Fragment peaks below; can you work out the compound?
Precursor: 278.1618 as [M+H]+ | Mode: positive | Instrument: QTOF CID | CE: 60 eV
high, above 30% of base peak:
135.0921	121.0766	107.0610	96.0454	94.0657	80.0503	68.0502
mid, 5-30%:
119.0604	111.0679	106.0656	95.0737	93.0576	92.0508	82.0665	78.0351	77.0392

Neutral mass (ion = [M+H]+): 278.1618 - 1.0073 = 277.1545 Da.
Mass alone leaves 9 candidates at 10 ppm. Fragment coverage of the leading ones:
C10H20FN5O3 -1.8 ppm, 58%
C13H19N5O2 +2.3 ppm, 100%
C11H24N3O3P -3.6 ppm, 54%
Given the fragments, C13H19N5O2 is the most plausible formula (+2.3 ppm; RDBE 7).
Here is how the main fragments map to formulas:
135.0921 C8H11N2+, loss of C5H9N3O2
121.0766 C7H9N2+, loss of C6H11N3O2
107.0610 C6H7N2+, loss of C7H13N3O2
96.0454 C5H6NO+, loss of C8H14N4O
94.0657 C6H8N+, loss of C7H12N4O2
80.0503 C5H6N+, loss of C8H14N4O2
68.0502 C4H6N+, loss of C9H14N4O2
These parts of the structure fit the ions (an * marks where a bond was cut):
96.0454 *Cc1cc(C)no1
Annotated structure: 4-[(3S,4S)-4-methoxy-1-[(3-methyl-1,2-oxazol-5-yl)methyl]pyrrolidin-3-yl]-1-methyl-1H-1,2,3-triazole (C13H19N5O2), COC1CN(Cc2cc(C)no2)CC1c1cn(C)nn1
